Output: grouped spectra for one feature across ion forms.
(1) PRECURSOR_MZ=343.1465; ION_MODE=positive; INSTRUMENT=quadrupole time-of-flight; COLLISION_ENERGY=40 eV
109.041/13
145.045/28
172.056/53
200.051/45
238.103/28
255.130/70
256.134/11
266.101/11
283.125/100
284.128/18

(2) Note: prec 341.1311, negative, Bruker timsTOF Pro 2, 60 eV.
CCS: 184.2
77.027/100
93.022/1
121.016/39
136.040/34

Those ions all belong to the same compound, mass 342.1392 from 343.1465 as [M+H]+, 342.1384 from 341.1311 as [M-H]-.
Question: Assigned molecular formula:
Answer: C19H19FN2O3
Question: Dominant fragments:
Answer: from the [M+H]+ precursor, 283.125 C17H16FN2O+; 255.130 C16H16FN2+; 172.056 C11H7FN+; 145.045 C10H6F+
Question: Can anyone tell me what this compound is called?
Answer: methyl 4-{[2-(4-fluorophenyl)cyclopentyl]carbamoyl}pyridine-2-carboxylate
Question: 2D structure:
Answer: COC(=O)c1cc(C(=O)NC2CCCC2c2ccc(F)cc2)ccn1
